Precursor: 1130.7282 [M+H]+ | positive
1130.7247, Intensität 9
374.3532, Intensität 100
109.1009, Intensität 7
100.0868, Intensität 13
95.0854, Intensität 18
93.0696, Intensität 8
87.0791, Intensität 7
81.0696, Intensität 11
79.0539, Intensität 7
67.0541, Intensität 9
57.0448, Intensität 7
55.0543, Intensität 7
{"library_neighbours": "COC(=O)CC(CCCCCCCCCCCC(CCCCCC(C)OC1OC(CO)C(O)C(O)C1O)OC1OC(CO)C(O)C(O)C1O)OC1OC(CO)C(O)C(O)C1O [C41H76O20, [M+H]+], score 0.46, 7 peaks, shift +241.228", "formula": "C58H103N3O18", "smiles": "CN=C(N)NCCCCCC=C(C)CC(C)C1OC(=O)C(C)C(O)C=CC(C)C(O)CC(O)C(C)C(O)CCC(C)C(O)CC2(O)OC(CC(OC(=O)CC(=O)O)CC(O)CC(O)C(C)C(O)C(C)=CCCC1C)CC(O)C2O", "name": "Guanidylfungin A", "reported_from": "Streptomyces hygroscopicus", "instrument": "Orbitrap ID-X, MSn scans merged into one pseudo-MS2", "collision_energy": "NCE 20/30/40/45/60 merged"}
